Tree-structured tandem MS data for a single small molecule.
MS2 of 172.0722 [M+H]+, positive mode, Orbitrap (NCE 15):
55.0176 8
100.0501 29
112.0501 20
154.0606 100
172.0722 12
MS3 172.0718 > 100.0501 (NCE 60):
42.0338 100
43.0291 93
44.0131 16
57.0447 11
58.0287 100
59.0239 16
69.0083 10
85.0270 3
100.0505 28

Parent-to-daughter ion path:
C6H10N3O3+ -(C3H4O2)-> C3H6N3O+
Give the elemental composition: C6H9N3O3
Annotation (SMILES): Cn1cnn(CCC(=O)O)c1=O
